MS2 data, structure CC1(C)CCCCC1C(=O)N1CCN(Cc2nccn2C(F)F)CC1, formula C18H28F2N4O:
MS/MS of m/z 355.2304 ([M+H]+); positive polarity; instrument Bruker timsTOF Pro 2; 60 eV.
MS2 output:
m/z        Intensity  label
99.093     1.00       C5H11N2+
111.118    0.36       C8H15+
69.071     0.16       C5H9+
70.068     0.09
84.069     0.07       C4H8N2+
131.042    0.03       C5H5F2N2+
81.046     0.02
